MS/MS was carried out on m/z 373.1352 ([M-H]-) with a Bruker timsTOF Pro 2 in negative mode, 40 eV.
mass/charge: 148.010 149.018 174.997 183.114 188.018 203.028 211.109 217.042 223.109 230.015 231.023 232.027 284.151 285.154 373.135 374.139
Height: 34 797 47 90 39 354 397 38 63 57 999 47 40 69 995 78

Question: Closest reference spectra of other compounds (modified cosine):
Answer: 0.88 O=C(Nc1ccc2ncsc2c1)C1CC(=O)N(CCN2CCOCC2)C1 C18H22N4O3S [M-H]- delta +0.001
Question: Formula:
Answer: C18H22N4O3S
Question: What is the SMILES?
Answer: O=C(Nc1ccc2scnc2c1)C1CC(=O)N(CCN2CCOCC2)C1
